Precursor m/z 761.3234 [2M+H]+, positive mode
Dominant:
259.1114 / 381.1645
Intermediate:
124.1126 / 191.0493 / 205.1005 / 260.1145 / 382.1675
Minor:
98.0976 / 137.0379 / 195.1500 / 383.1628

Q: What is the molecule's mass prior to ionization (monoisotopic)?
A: 380.1570
Q: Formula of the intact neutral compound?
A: C19H25FN2O3S
Q: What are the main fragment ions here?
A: 381.1645 C19H26FN2O3S+, 259.1114 C11H19N2O3S+, 205.1005 C8H17N2O2S+
Q: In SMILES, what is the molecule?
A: O=C(C1CCC1c1ccc(F)cc1)N1CC(S(=O)(=O)NC2CCCC2)C1
Q: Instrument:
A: Bruker timsTOF Pro 2
Q: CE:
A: stepped 20/40/60 eV
Q: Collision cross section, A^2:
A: 265.3
